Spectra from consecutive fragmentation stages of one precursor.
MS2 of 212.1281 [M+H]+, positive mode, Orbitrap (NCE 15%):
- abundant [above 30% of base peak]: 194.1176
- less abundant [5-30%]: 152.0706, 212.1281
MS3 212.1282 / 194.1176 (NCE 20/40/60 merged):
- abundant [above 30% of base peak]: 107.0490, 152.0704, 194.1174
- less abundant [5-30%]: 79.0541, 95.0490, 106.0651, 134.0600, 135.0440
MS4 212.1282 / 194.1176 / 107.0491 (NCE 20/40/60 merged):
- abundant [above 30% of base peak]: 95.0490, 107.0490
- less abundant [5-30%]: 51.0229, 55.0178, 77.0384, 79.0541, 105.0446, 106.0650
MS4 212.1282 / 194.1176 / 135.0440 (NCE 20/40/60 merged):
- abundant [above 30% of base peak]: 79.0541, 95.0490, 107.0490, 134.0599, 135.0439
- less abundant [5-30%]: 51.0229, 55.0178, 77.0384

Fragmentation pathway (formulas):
C11H18NO3+, minus H2O gives C11H16NO2+, minus C4H9NO gives C7H7O+
C11H18NO3+, minus H2O gives C11H16NO2+, minus C3H9N gives C8H7O2+
Determine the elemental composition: C11H17NO3. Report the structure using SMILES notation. CC(C)NCC(O)c1ccc(O)c(O)c1. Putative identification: Isoproterenol.
